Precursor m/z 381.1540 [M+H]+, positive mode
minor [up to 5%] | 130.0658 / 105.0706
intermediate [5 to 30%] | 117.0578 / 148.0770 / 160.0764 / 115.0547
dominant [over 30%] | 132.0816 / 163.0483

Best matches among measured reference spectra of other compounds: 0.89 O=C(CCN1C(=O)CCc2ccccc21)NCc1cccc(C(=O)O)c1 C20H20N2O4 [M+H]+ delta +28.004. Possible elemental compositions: C18H19F3N4O2 (+1.9 ppm), C21H18F2N4O (+4.9 ppm), C10H27ClFN6O4P (-9.7 ppm); 112 CHNOPSFCl formulas within 10 ppm. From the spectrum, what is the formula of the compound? C18H19F3N4O2. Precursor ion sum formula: C18H20F3N4O2+. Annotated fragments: 163.0483 C6H6F3N2+, 115.0547 C9H7+. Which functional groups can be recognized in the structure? amide, lactam, benzene ring, pyrazole, trifluoromethyl. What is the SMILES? Cn1cc(CNC(=O)CCN2C(=O)CCc3ccccc32)c(C(F)(F)F)n1. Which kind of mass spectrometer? Bruker timsTOF Pro 2. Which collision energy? 60 eV. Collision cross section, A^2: 185.9.
